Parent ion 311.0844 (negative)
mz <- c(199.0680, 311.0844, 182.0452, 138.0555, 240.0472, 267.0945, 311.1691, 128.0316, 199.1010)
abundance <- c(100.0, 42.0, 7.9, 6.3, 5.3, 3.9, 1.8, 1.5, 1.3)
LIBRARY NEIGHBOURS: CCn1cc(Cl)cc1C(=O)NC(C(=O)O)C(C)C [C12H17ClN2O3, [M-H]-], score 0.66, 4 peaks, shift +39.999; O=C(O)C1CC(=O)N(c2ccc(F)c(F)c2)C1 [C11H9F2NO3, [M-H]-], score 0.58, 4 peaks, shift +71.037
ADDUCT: [M-H]-
NEUTRAL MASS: 312.0922
FORMULA: C14H14F2N2O4
NEUTRAL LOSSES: CO2 (carbon dioxide) to 267.0945
SMILES: CN(CC(=O)Nc1cc(F)cc(F)c1)C(=O)C1CC1C(=O)O
INSTRUMENT: Orbitrap ID-X
COLLISION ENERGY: NCE 20
